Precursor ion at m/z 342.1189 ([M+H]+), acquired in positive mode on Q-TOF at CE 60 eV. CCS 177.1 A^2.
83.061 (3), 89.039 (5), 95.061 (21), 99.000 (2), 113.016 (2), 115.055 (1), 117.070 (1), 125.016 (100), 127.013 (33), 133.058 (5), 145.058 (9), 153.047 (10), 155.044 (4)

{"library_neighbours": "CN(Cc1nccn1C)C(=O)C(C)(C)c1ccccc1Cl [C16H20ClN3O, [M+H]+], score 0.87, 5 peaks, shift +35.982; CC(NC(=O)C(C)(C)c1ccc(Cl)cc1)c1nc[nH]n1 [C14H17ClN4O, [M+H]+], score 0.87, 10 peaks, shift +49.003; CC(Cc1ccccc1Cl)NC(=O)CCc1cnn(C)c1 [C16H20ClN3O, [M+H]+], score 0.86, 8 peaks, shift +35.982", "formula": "C16H18ClF2N3O", "fragments": "153.047 C9H10Cl+; 145.058 C6H7F2N2+; 95.061 C5H7N2+", "smiles": "CC(C)(C(=O)NCCc1nccn1C(F)F)c1cccc(Cl)c1"}
